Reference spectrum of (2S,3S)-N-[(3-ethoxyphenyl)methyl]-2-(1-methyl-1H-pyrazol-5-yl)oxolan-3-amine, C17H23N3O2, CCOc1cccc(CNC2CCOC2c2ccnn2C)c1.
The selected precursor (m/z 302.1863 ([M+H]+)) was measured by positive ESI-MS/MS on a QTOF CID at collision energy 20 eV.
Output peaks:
135.081 100
229.134 70
302.187 50
284.176 32
220.134 7
272.176 6
95.061 4
217.134 4
107.050 3
267.150 3
202.123 3
CCS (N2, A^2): 177.8
